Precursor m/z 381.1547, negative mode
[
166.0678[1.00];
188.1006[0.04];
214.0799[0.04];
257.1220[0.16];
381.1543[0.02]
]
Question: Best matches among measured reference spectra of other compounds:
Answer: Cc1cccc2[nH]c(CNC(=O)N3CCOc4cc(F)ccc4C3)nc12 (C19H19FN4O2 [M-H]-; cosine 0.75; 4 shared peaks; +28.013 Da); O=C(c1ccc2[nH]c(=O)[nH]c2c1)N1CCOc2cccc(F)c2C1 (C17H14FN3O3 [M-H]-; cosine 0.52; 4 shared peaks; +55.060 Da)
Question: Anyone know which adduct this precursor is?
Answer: [M-H]-
Question: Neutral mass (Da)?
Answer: 382.1617
Question: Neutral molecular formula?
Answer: C18H21F3N4O2
Question: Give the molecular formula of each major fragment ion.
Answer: 257.1220 C11H15F2N4O-; 214.0799 C9H10F2N3O-; 188.1006 C8H12F2N3-; 166.0678 C9H9FNO-
Question: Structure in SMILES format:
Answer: c1(NC(=O)N2CCOc3cc(F)ccc3C2)cn(CC(C)C)nc1C(F)F
Question: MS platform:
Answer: Bruker timsTOF Pro 2
Question: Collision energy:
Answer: 20 eV
Question: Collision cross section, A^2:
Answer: 191.7
